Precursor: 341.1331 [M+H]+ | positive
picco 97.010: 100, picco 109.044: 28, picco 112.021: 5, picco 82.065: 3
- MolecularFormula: C16H21FN2O3S
- Please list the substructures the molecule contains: amide; sulfonamide; benzene ring; piperidine; aryl fluoride
- Can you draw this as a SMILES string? S(=O)(=O)(Cc1ccc(F)cc1)N1CCC(C(=O)NC2CC2)CC1
- MS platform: Orbitrap ID-X
- Energy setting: 60% (normalized)
